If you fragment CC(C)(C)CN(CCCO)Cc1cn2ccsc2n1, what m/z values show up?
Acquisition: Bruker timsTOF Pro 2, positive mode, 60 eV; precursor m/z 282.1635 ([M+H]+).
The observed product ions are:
large (over 30%): 111.002; 137.017 | medium (5 to 30%): 110.007
